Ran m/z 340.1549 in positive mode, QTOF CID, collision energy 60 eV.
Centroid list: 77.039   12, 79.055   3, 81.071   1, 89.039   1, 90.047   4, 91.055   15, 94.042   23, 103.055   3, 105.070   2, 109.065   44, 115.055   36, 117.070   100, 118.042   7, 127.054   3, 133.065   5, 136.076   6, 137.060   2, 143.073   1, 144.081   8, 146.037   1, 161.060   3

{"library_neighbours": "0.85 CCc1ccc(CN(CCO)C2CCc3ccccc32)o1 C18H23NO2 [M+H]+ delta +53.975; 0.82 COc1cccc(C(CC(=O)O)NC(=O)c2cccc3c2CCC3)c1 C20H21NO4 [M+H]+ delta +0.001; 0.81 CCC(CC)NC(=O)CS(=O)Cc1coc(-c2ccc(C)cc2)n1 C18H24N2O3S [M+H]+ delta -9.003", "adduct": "[M+H]+", "formula": "C20H21NO4", "rdbe": "11", "smiles": "COc1cccc(C(CC(=O)O)NC(=O)C2CCc3ccccc32)c1"}
